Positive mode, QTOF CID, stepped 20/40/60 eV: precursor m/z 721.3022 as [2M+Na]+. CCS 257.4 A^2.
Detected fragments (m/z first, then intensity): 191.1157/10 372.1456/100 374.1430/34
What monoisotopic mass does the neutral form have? 349.1557. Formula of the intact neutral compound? C18H24ClN3O2. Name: N-[(1R)-1-(4-chlorophenyl)ethyl]-3-(pyrrolidine-1-carbonyl)pyrrolidine-1-carboxamide. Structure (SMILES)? CC(NC(=O)N1CCC(C(=O)N2CCCC2)C1)c1ccc(Cl)cc1.
